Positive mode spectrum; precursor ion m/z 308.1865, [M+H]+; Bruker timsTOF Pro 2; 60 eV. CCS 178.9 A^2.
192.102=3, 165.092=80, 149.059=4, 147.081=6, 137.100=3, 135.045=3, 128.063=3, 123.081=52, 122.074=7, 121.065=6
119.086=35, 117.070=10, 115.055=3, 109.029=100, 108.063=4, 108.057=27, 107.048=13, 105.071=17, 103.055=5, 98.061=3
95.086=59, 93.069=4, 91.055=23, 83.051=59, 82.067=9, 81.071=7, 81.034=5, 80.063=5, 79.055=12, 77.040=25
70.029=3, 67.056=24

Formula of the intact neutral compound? C17H25NO4. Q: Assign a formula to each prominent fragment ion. 165.092 C10H13O2+, 123.081 C8H11O+, 109.029 C6H5O2+, 95.086 C7H11+, 83.051 C5H7O+. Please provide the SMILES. c1(C)oc(C(C)(C)C)cc1C(=O)N1CCOC2(CCOC2)C1.
